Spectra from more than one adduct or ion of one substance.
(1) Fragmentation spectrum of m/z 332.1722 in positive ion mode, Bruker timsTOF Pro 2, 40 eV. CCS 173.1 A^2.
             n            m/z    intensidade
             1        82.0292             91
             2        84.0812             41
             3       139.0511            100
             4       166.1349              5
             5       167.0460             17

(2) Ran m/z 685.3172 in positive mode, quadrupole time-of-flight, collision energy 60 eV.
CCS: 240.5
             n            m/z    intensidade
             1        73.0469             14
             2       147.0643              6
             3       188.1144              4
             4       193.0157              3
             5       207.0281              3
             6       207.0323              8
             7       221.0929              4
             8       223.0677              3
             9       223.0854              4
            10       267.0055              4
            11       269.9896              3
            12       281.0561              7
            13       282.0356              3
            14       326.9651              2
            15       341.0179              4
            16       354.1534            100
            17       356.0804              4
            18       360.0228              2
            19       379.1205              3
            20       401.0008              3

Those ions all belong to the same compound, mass 331.1649 from 332.1722 as [M+H]+; 331.1640 from 685.3172 as [2M+Na]+.
1. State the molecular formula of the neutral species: C16H21N5O3
2. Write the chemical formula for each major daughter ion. from the [M+H]+ precursor, 167.0460 C7H7N2O3+, 166.1349 C9H16N3+, 139.0511 C6H7N2O2+, 84.0812 C5H10N+, 82.0292 C4H4NO+
3. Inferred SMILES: Cc1cnn(C2CCCN(C(=O)Cn3ccc(=O)n(C)c3=O)C2)c1
4. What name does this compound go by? 3-methyl-1-{2-[3-(4-methyl-1H-pyrazol-1-yl)piperidin-1-yl]-2-oxoethyl}-1,2,3,4-tetrahydropyrimidine-2,4-dione
